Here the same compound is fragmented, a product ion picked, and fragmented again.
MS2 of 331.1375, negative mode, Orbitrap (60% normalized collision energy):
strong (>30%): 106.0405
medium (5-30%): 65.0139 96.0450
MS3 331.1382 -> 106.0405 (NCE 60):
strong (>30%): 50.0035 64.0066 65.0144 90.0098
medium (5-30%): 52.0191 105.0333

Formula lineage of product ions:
C17H17F2N4O- -(C12H13F2NO)-> C5H4N3-
ADDUCT: [M-H]-
FORMULA: C17H18F2N4O
SMILES: O=C(C1NCc2[nH]ncc21)N1CCC(c2cccc(F)c2F)CC1
